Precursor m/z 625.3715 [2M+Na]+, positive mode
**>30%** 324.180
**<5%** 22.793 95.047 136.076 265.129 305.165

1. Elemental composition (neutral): C16H23N5O
2. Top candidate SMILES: Cc1nc(C2CCCCN2C(=O)c2cccn2C(C)C)n[nH]1
3. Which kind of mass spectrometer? Bruker timsTOF Pro 2
4. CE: 40 eV
5. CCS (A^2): 290.0
